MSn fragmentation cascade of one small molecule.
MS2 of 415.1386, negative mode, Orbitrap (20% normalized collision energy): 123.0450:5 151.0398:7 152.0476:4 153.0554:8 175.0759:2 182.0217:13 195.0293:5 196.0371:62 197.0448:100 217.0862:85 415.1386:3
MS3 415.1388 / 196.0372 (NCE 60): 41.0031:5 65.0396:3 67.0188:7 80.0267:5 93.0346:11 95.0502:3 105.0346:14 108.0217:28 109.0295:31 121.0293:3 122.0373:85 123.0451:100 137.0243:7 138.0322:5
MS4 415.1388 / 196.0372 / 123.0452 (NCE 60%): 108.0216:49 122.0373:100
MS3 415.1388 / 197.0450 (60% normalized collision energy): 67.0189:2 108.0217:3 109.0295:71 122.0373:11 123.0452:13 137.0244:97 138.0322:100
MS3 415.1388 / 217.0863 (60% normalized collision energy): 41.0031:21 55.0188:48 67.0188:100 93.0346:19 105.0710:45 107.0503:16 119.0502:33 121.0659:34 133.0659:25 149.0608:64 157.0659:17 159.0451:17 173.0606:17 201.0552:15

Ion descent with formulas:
C22H23O8-, minus C13H15O3 gives C9H8O5-, minus C2HO3 gives C7H7O2-
C22H23O8-, minus C13H14O3 gives C9H9O5-
C22H23O8-, minus C9H10O5 gives C13H13O3-
ADDUCT	[M-H]-
FORMULA	C22H24O8
CLASS	Azaphilones
SMILES	CC=CC1=CC2=C(CO1)C(=O)C(C)(O)C(OC(=O)c1c(O)cc(OC)c(O)c1C)C2
